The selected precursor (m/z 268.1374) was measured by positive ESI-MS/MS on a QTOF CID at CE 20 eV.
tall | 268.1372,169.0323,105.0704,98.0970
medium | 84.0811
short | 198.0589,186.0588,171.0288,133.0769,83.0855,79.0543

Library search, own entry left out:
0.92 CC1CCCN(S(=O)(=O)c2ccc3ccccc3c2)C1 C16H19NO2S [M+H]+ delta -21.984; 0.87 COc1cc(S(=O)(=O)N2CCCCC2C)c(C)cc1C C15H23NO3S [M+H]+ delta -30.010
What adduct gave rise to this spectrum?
[M+H]+
Neutral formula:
C14H21NO2S
What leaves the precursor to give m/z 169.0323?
C6H13N
Substructures:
sulfonamide, benzene ring, piperidine
Annotated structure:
Cc1ccc(S(=O)(=O)N2CCCC(C)C2)cc1C
